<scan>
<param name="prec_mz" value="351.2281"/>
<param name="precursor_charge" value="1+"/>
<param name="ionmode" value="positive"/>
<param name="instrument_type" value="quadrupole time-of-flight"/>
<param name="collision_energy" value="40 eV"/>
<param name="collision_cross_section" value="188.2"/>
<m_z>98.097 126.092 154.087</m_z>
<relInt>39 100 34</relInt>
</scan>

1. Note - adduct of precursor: [M+H]+
2. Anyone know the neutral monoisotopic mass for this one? 350.2206
3. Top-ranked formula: C19H30N2O4
4. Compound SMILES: O=C(O)C1CC(C2CCCCC2)CN1C(=O)CN1CCCCCC1=O
